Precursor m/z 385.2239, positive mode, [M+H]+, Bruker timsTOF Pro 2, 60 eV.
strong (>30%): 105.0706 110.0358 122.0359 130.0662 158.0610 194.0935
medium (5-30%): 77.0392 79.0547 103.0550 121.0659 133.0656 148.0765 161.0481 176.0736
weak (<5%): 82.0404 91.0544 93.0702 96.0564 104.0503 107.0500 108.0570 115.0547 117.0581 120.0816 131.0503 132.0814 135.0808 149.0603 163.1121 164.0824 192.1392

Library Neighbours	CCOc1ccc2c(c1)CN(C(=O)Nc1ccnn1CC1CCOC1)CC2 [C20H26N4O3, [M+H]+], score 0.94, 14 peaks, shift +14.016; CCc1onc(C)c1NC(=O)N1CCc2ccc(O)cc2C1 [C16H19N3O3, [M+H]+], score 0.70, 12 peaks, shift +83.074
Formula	C21H28N4O3
Fragments	194.0935 C9H12N3O2+; 176.0736 C10H10NO2+; 158.0610 C10H8NO+; 133.0656 C9H9O+; 130.0662 C9H8N+; 122.0359 C5H4N3O+; 110.0358 C4H4N3O+; 105.0706 C8H9+
Smiles	CCCOc1ccc2c(c1)CCN(C(=O)Nc1ccnn1CC1CCOC1)C2
